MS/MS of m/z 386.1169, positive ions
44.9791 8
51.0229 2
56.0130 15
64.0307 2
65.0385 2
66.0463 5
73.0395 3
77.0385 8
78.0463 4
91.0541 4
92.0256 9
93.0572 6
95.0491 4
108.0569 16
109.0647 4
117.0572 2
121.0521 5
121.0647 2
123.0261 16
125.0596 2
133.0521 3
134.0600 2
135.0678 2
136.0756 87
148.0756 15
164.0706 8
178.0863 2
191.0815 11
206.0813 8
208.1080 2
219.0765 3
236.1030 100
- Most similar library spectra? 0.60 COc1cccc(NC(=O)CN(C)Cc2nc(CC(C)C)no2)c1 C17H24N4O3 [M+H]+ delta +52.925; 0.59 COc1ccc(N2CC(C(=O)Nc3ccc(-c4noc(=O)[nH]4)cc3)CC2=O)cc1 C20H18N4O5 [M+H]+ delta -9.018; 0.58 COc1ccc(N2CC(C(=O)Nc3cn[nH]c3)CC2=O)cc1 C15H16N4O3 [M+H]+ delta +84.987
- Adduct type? [M+H]+
- How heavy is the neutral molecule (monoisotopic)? 385.1096
- Identify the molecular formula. C19H19N3O4S
- Motif-indicating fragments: 77.0385 = phenyl
- Putative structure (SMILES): c1cccc(SCC(=O)NN2CC(=O)N(c3cccc(OC)c3)CC2=O)c1
- Compound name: N-[4-(3-methoxyphenyl)-2,5-dioxo-1-piperazinyl]-2-(phenylsulfanyl)acetamide
- MS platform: Orbitrap ID-X, MSn scans merged into one pseudo-MS2
- Energy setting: merged NCE 15/20/40/60
